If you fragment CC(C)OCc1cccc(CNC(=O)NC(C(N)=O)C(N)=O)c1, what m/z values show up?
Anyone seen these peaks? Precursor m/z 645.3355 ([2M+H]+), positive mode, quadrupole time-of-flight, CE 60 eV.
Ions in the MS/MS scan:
mass/charge, I(rel) [%]
73.0411, 25
105.0702, 20
118.0622, 78
130.0654, 8
146.0610, 100
158.0582, 4
175.0873, 67
185.0700, 3
189.0652, 9
192.1142, 13
201.0674, 24
218.0930, 24
220.1094, 6
246.0880, 32
Collision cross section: 234.0
